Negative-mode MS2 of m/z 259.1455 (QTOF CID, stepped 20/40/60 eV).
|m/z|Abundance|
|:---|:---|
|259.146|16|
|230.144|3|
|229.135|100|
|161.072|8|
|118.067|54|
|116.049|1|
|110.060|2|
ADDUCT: [M-H]-
CANDIDATE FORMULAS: C15H20N2O2 (+1.1 ppm), C8H20N8S (-1.5 ppm), C13H25O3P (-5.2 ppm), C14H25ClO2 (-5.9 ppm), C10H20F4N2O (+6.2 ppm); 8 CHNOPSFCl formulas within 10 ppm
FORMULA: C15H20N2O2
SMILES: CCC1(CNC(=O)c2ccnc(C3CC3)c2)COC1
NAME: 2-cyclopropyl-N-[(3-ethyloxetan-3-yl)methyl]pyridine-4-carboxamide
